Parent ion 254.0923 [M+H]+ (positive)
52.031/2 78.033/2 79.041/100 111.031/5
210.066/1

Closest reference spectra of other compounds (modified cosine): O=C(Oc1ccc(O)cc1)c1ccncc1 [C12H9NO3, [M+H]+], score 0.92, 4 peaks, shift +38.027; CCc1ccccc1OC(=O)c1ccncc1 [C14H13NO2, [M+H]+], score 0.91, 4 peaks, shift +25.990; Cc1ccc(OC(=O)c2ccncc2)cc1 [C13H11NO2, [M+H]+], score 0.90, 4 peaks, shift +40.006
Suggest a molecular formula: C14H11N3O2
Looking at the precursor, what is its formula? C14H12N3O2+
Compound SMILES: COc1ccccc1-c1noc(-c2ccncc2)n1
Assigned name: 4-[3-(2-methoxyphenyl)-1,2,4-oxadiazol-5-yl]pyridine
Instrument: Orbitrap ID-X
Collision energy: 60% (normalized)
